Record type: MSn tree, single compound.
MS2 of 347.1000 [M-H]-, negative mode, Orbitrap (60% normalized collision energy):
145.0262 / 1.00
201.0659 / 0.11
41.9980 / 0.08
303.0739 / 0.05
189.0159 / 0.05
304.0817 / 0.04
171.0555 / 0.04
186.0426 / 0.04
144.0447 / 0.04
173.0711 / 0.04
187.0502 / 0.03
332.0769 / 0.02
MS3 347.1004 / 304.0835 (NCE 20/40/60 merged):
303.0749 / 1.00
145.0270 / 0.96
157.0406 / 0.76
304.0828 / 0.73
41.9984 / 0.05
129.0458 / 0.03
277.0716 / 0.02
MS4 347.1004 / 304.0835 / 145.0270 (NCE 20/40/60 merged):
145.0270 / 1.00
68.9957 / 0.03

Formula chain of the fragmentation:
C18H14F3N2O2-, minus C2H3O gives C16H11F3N2O-, minus C9H7N2O gives C7H4F3-
Formula	C18H15F3N2O2
Smiles	CN1C(=O)CCc2cc(NC(=O)c3ccc(C(F)(F)F)cc3)ccc21
